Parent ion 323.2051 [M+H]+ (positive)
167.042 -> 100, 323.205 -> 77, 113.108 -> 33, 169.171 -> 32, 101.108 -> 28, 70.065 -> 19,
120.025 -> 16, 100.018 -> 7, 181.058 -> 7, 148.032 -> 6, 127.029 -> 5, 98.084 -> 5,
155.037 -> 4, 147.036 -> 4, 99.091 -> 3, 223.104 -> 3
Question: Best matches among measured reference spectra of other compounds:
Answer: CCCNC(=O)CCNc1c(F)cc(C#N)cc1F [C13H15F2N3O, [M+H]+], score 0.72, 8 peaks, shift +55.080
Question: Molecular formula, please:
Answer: C17H24F2N4
Question: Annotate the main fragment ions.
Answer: 169.171 C10H21N2+, 167.042 C8H5F2N2+, 113.108 C6H13N2+
Question: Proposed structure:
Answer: CC(C)C(CNc1c(F)cc(C#N)cc1F)N1CCN(C)CC1
Question: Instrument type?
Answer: Bruker timsTOF Pro 2
Question: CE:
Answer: 20/40/60 eV combined
Question: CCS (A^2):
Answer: 178.5
